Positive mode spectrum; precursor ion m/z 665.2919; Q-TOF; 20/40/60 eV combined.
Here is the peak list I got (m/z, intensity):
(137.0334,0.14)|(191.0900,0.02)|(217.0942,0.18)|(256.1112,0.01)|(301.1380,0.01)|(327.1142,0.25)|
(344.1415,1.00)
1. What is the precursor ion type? [2M+Na]+
2. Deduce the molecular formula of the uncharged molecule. C16H23N3O2S
3. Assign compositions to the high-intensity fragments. 217.0942 C10H14N2NaO2+; 137.0334 C6H5N2O2+
4. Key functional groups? amide, imide, secondary amine, urea, thioether, benzene ring
5. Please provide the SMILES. CC(NCC1(Sc2ccccc2)CCCC1)C(=O)NC(N)=O
